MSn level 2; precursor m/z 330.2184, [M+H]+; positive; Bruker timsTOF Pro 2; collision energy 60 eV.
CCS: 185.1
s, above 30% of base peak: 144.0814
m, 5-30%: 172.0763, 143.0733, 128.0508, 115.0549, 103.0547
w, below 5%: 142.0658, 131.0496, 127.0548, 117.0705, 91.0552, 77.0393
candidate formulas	C19H27N3O2 (+2.4 ppm), C14H27F4N3O (+6.4 ppm), C14H25F2N7 (-8.6 ppm); 20 CHNOPSFCl formulas within 10 ppm
formula	C19H27N3O2
smiles	CC(C(=O)NC(C)(C)C)N(C)Cc1cc2ccccc2n(C)c1=O
